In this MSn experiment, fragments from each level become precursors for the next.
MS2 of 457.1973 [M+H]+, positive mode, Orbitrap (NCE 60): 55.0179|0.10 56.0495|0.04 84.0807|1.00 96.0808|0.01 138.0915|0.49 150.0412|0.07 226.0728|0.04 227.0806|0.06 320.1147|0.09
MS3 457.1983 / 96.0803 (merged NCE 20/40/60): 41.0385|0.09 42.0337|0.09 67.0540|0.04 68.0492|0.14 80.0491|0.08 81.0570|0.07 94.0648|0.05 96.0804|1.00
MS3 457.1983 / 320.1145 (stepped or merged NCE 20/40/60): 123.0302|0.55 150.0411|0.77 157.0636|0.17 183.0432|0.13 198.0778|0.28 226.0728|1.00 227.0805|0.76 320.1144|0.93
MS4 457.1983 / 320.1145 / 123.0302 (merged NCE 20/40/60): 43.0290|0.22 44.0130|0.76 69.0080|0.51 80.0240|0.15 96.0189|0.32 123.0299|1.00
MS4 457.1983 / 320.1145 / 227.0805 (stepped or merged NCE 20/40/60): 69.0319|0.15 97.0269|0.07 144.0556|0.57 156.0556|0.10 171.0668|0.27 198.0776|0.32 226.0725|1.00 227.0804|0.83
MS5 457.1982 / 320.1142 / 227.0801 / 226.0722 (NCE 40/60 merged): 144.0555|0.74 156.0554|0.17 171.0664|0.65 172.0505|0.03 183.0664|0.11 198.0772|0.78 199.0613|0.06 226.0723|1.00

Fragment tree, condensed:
C25H25N6O3+, minus C19H15N5O3 gives C6H10N+
C25H25N6O3+, minus C8H11NO gives C17H14N5O2+, minus C6H5O gives C11H9N5O+, minus H gives C11H8N5O+
Which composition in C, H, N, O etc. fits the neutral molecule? C25H24N6O3. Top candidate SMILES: C=CC(=O)N1CCCC(n2c(=O)n(-c3ccc(Oc4ccccc4)cc3)c3c(N)ncnc32)C1.
